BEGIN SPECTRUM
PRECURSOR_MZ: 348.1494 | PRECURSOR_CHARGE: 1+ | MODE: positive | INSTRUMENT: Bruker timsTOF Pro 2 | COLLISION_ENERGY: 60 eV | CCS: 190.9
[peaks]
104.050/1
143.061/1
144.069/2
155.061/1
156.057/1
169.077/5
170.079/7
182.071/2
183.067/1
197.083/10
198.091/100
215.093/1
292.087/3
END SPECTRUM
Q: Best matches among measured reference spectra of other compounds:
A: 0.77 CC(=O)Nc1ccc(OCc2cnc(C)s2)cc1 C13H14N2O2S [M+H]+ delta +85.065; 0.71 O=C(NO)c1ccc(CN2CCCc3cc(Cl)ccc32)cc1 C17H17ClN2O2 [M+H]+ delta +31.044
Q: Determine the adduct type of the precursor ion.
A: [M+H]+
Q: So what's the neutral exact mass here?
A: 347.1416
Q: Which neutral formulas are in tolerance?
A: C16H21N5O2S (+1.5 ppm), C11H21F4N5OS (+5.3 ppm), C18H22ClN3O2 (+6.0 ppm); 63 CHNOPSFCl formulas within 10 ppm
Q: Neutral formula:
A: C16H21N5O2S
Q: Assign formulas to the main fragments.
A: 197.083 C11H9N4+
Q: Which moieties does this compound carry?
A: sulfonamide; benzene ring; imidazole; pyrazole
Q: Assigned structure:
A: CNS(=O)(=O)c1ccc2c(c1)nc(-c1cnn(C(C)(C)C)c1)n2C
